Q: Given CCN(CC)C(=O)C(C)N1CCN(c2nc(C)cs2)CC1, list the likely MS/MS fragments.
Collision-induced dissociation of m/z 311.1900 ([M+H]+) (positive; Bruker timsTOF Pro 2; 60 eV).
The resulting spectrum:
141.049 = 100; 167.065 = 95; 114.038 = 33; 125.018 = 27; 139.034 = 15; 73.011 = 13; 100.022 = 11; 152.041 = 10; 115.035 = 10; 140.054 = 6; 96.081 = 6; 127.033 = 5; 166.044 = 5; 88.022 = 5
CCS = 176.6
